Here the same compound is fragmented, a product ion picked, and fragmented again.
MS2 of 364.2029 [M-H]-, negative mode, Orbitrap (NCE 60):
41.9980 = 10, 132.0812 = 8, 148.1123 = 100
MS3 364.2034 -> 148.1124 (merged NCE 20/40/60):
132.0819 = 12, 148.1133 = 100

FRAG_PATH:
C22H26N3O2- -(C12H12N2O2)-> C10H14N-
Formula	C22H27N3O2
Smiles	CC(C)(C)c1ccc(NC(=O)NCC2CC(=O)N(c3ccccc3)C2)cc1
